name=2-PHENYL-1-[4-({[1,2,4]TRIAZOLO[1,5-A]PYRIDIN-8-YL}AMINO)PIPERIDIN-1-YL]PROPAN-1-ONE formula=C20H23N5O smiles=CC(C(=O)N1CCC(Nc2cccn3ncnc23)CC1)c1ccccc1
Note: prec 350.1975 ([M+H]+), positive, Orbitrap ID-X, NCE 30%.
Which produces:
84.0804 / 100%; 105.0696 / 29%; 135.0663 / 19%; 203.0928 / 6%; 215.1286 / 8%; 216.1381 / 24%; 218.1401 / 25%; 350.1972 / 24%
